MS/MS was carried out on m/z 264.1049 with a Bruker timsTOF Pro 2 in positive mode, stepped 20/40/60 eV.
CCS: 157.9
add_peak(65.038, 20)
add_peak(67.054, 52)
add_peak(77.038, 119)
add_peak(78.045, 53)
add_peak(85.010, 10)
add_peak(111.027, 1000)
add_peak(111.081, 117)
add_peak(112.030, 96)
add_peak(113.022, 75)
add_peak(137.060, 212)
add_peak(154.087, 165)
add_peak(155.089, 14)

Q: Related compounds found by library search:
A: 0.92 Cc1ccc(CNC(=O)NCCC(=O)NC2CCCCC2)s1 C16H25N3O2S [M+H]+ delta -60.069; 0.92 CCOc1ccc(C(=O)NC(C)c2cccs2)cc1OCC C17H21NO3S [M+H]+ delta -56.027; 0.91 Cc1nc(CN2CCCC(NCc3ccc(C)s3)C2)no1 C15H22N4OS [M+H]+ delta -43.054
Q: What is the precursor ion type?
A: [M+H]+
Q: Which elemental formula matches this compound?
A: C14H17NO2S
Q: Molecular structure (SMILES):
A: Cc1oc(C)c(C(=O)NC(C)c2cccs2)c1C
